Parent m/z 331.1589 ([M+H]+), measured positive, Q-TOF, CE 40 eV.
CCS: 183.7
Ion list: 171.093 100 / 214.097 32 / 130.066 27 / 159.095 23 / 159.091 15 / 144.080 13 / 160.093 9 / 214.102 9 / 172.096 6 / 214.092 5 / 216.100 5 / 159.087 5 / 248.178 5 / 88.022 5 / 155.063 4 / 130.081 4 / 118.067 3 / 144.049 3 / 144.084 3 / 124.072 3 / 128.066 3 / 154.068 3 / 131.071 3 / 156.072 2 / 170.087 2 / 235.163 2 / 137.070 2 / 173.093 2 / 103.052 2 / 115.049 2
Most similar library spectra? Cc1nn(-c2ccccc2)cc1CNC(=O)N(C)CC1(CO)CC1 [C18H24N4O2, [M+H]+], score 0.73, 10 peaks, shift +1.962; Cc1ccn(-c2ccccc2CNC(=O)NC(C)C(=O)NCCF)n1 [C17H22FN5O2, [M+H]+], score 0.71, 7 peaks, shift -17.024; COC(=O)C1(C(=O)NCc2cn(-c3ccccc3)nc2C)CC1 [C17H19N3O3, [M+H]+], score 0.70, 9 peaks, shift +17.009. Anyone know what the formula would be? C17H22N4OS. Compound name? 3-methyl-1-[(1-methyl-3-phenyl-1H-pyrazol-4-yl)methyl]-3-(thiolan-3-yl)urea. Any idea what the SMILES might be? CN(C(=O)NCc1cn(C)nc1-c1ccccc1)C1CCSC1.
